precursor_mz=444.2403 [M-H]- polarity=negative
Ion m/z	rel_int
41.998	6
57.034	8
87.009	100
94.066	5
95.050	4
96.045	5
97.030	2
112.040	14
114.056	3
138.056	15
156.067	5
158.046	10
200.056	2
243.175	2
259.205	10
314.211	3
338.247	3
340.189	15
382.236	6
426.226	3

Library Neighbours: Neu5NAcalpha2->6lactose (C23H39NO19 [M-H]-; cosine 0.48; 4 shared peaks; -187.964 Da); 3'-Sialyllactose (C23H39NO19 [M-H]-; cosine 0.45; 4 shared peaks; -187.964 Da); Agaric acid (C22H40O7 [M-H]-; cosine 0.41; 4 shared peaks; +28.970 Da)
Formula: C25H35NO6
Fragments: 259.205 C18H27O-, 158.046 C6H8NO4-, 138.056 C7H8NO2-, 112.040 C5H6NO2-, 87.009 C3H3O3-
Diagnostic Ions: 41.998 = cyanate
Class: Lipids and lipid-like molecules > Prenol lipids > Sesquiterpenoids
Smiles: CC=C(C)C1C=CC2CC(C)CC(C)C2C1C(O)=C1C(=O)NC(CC(C)(O)C(=O)O)C1=O
Instrument: Orbitrap ID-X
Collision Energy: NCE 45
